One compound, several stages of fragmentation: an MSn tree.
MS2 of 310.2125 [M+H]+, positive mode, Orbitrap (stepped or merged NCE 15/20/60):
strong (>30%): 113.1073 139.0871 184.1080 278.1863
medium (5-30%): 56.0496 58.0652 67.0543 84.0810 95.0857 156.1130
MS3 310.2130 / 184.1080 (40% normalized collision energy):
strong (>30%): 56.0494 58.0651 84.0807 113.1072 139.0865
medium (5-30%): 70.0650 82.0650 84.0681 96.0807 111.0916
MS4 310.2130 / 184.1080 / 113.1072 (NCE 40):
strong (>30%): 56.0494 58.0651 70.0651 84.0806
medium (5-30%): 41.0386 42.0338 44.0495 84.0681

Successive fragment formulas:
C16H28N3O3+, minus C8H14O gives C8H14N3O2+, minus C2HNO2 gives C6H13N2+
Question: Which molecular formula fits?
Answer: C16H27N3O3
Question: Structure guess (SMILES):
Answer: COC1(CNC(=O)N2CCN(C3CC3)C(=O)C2)CCCCC1
